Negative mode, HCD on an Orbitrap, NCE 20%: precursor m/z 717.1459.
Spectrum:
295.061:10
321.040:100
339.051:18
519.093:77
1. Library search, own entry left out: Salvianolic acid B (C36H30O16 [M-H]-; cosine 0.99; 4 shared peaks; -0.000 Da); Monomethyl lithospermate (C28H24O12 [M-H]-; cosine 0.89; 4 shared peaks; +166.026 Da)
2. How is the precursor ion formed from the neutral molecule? [M-H]-
3. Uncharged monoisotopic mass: 718.1534
4. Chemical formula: C36H30O16
5. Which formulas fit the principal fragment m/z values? 519.093 C27H19O11-, 339.051 C18H11O7-, 321.040 C18H9O6-
6. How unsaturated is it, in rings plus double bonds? 22
7. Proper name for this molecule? Salvianolic acid E
8. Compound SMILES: O=C(C=Cc1ccc(O)c(O)c1C(=Cc1ccc(O)c(O)c1)C(=O)OC(Cc1ccc(O)c(O)c1)C(=O)O)OC(Cc1ccc(O)c(O)c1)C(=O)O
